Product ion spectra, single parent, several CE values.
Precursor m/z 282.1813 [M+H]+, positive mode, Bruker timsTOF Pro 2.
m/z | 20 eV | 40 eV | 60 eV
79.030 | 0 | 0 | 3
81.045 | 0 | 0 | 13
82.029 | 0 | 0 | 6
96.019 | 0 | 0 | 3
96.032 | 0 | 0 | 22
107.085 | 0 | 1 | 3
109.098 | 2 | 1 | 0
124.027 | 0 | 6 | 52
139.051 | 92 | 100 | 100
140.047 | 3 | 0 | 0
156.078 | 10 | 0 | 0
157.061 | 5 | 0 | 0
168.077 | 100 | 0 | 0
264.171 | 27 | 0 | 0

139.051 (C6H7N2O2+) becomes the base peak at high energy, while 168.077 (C7H10N3O2+) holds that role at low energy.
- Which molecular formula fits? C14H23N3O3
- Best-matching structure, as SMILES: C1(O)(CNC(=O)c2cc(OC)n(C)n2)CCCC1(C)C
